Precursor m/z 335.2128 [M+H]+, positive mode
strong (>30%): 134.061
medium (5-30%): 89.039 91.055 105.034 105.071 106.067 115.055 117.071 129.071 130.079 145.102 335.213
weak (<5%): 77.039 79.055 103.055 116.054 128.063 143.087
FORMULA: C22H26N2O
FRAGMENTS: 145.102 C11H13+, 134.061 C8H8NO+, 130.079 C10H10+, 105.071 C8H9+, 89.039 C7H5+
SMILES: C1C(c2ccccc2C)CC1N(C(=O)c1ccc(CN)cc1)C1CC1
INSTRUMENT: Bruker timsTOF Pro 2
COLLISION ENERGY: 20/40/60 eV combined
CCS: 189.7
